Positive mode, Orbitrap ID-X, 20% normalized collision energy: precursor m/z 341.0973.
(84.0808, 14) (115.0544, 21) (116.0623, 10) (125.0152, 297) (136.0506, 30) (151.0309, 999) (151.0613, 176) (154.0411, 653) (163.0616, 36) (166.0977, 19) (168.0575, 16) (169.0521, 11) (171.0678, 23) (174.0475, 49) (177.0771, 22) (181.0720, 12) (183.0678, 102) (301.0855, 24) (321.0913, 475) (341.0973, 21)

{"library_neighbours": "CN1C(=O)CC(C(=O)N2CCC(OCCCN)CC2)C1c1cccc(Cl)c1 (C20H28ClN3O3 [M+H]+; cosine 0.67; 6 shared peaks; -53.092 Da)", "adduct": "[M+H]+", "candidate_formulas": "C17H21ClO3S (+0.1 ppm), C16H21O4PS (+0.6 ppm), C15H15ClF2N4O (-0.7 ppm), C11H16F3N4O3P (-3.5 ppm), C15H20N2O3S2 (-4.4 ppm); 47 CHNOPSFCl formulas within 5 ppm", "formula": "C15H15ClF2N4O", "fragments": "321.0913 C15H15ClFN4O+, 154.0411 C6H5FN3O+, 151.0613 C6H7N4O+, 151.0309 C9H8Cl+, 125.0152 C7H6Cl+", "neutral_losses": "FH (hydrogen fluoride) to 321.0913", "smiles": "Cn1ncc(NC(=O)N2CC(c3ccc(Cl)cc3)C2)c1C(F)F"}
